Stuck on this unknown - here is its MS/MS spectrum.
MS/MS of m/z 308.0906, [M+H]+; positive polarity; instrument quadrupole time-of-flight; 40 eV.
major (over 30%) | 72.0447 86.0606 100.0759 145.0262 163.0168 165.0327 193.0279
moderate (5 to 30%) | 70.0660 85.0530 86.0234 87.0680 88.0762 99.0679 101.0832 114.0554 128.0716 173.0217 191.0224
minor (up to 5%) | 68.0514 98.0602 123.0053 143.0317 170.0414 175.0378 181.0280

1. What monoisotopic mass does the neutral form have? 307.0832
2. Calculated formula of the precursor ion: C13H14F4NO3+
3. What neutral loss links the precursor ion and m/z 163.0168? C6H11NO3
4. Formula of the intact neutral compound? C13H13F4NO3
5. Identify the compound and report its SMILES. O=C(COc1ccc(F)c(C(F)(F)F)c1)N1CCOCC1
